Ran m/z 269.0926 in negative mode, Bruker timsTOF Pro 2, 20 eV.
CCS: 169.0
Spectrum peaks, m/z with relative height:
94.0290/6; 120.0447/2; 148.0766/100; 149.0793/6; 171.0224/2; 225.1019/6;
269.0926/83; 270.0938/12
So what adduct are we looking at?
[M-H]-
Proposed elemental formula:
C15H14N2O3
Rings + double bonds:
10
Proposed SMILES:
O=C(c1ncccc1O)N1CCCc2cccc(O)c21
So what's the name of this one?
1-(3-hydroxypyridine-2-carbonyl)-1,2,3,4-tetrahydroquinolin-8-ol
